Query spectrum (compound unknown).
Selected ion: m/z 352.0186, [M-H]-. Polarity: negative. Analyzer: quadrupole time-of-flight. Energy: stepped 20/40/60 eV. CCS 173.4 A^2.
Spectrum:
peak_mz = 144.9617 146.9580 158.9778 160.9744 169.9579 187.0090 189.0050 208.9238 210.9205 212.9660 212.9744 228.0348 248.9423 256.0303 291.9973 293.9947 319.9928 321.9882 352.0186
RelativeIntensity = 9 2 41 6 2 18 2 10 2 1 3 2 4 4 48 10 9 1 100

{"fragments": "319.9928 C12H12Cl2NO3S-, 291.9973 C11H12Cl2NO2S-, 208.9238 C6H3Cl2O2S-, 144.9617 C6H3Cl2-", "neutral_losses": "CH4O (methanol) to 319.9928", "formula": "C13H17Cl2NO4S", "groups": "ester; methoxy; sulfonamide; benzene ring; aryl chloride", "smiles": "CCCC(C)(NS(=O)(=O)c1cc(Cl)cc(Cl)c1)C(=O)OC"}
